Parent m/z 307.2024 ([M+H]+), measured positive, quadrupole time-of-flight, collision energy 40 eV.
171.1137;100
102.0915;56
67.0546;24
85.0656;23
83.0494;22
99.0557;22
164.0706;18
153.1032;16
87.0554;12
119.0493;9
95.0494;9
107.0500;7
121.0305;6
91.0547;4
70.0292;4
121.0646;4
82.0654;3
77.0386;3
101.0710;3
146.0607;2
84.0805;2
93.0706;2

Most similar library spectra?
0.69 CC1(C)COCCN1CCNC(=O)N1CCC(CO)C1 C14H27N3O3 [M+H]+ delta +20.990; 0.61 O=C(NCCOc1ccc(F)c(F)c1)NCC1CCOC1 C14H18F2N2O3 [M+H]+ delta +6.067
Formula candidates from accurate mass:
C17H26N2O3 (+2.6 ppm), C15H31O4P (-2.8 ppm), C17H29ClF2 (+8.3 ppm), C14H30N2O3S (-8.5 ppm); 14 CHNOPSFCl formulas within 10 ppm
Composition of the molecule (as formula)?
C17H26N2O3
Fragmentation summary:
171.1137 C8H15N2O2+; 102.0915 C5H12NO+; 85.0656 C5H9O+; 83.0494 C5H7O+; 67.0546 C5H7+
Candidate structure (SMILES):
CC(C)c1ccccc1OCCNC(=O)NCC1CCOC1
